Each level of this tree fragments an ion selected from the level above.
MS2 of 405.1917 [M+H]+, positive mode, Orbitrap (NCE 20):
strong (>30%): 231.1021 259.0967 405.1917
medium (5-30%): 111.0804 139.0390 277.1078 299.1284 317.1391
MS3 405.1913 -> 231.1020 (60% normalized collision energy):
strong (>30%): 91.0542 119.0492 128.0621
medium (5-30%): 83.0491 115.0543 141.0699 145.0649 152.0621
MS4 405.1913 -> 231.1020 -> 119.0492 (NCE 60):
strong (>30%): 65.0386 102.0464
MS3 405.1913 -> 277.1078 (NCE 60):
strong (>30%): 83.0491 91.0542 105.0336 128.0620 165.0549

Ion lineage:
C22H29O7+ -(C8H14O4)-> C14H15O3+ -(C6H8O2)-> C8H7O+
C22H29O7+ -(C7H12O2)-> C15H17O5+
Formula: C22H28O7
Class: Organoheterocyclic compounds > Furofurans
Smiles: COc1cc(=O)oc(C=CC=CC=CC2OC3OC(C)C(C)(O)C3(C)C2O)c1C
Name: Asteltoxin C
Reported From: Pochonia bulbillosa
